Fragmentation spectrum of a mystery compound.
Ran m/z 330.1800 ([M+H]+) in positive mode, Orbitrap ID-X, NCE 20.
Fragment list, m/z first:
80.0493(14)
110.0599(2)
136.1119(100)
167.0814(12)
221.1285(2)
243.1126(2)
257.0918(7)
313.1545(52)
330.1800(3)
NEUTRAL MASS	329.1739
PRECURSOR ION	C18H24N3O3+
FORMULA	C18H23N3O3
RDBE	9
SMILES	COc1ccc(C(N)=O)cc1NC(=O)C(CC(C)C)n1cccc1
